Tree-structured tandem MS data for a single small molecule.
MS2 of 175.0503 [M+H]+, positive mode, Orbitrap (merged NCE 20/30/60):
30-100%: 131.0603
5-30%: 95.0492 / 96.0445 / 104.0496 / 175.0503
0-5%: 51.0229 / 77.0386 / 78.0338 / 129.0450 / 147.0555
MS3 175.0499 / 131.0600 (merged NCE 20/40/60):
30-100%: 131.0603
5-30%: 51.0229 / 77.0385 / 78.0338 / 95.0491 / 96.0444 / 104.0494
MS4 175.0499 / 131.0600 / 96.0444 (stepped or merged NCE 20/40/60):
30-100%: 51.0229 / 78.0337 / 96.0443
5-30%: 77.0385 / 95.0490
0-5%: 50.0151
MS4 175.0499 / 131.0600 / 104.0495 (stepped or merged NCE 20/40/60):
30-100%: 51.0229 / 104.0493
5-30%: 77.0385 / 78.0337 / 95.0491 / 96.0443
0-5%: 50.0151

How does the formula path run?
C9H7N2O2+, minus CO2 gives C8H7N2+, minus CHN gives C7H6N+
What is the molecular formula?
C9H6N2O2
Write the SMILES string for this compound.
O=C(O)c1ccc2ccncc2n1
What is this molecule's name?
1,7-NAPHTHYRIDINE-2-CARBOXYLIC ACID
